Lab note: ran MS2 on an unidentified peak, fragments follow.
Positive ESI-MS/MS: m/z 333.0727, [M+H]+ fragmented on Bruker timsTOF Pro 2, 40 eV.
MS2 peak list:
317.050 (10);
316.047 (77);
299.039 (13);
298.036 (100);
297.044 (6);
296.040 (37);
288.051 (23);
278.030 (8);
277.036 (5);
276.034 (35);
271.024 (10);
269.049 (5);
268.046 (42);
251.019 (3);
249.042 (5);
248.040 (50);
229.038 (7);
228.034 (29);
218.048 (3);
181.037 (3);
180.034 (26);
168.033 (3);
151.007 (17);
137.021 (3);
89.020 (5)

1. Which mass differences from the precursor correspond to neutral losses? H3N (ammonia) to 316.047; CH3NO (formamide (or NH3 + CO)) to 288.051
2. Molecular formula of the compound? C13H12ClF3N4O
3. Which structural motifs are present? amide, nitrile, pyridine, pyrrolidine, trifluoromethyl, aryl chloride
4. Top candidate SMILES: Cc1c(Cl)cnc(N2CC(C(N)=O)C(C(F)(F)F)C2)c1C#N
